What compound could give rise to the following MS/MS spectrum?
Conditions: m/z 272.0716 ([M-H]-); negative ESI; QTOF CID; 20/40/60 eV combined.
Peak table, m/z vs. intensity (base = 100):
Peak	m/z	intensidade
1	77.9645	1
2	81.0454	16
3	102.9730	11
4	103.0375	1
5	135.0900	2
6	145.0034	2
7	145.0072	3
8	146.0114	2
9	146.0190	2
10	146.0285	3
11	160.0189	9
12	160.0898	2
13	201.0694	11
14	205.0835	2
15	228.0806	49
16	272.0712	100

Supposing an [M-H]- ion, M works out to 272.0716 + 1.0073 = 273.0789 Da.
Q: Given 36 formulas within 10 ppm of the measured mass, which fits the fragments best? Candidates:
C9H13FN5O2P -0.8 ppm, 88%
C10H15N3O4S +2.0 ppm, 98%
C7H16FN3O5S -2.2 ppm, 98%
Tie-break: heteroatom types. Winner C10H15N3O4S (+2.0 ppm, RDBE 5); runner-up C7H16FN3O5S needs more element kinds.
Fragment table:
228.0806 C9H14N3O2S-, loss of carbon dioxide (CO2)
201.0694 C8H13N2O2S-, loss of C2HNO2
160.0189 C4H6N3O2S-, loss of C6H8O2
102.9730 C2HNO2S-, loss of C8H13N2O2
81.0454 C4H5N2-, loss of C6H9NO4S
For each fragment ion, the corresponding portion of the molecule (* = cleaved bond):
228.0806 *C1CCN(S(=O)(=O)c2cnn(C)c2)CC1
160.0189 *N(*)S(=O)(=O)c1cnn(C)c1
81.0454 *c1cnn(C)c1
The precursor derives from 1-[(1-methyl-1H-pyrazol-4-yl)sulfonyl]piperidine-4-carboxylic acid (C10H15N3O4S), SMILES Cn1cc(S(=O)(=O)N2CCC(C(=O)O)CC2)cn1.
